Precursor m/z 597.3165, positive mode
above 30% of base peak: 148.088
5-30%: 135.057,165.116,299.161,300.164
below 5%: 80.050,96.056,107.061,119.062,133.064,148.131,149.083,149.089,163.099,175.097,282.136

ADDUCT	[2M+H]+
FORMULA	C15H18N6O
PRECURSOR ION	C30H37N12O2+
FRAGMENTS	299.161 C15H19N6O+; 175.097 C9H11N4+; 148.088 C8H10N3+; 135.057 C7H7N2O+
SMILES	Cc1ncc(C(=O)N2CCCC2c2ccc(N)nn2)c(C)n1
INSTRUMENT	Bruker timsTOF Pro 2
COLLISION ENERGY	60 eV
CCS	261.1
